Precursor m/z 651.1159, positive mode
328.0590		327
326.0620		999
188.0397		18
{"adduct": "[2M+H]+", "neutral_mass": "325.0539", "formula": "C15H16ClNO3S", "rdbe": "8", "instrument": "Bruker timsTOF Pro 2", "collision_energy": "20 eV", "ccs": "235.9"}
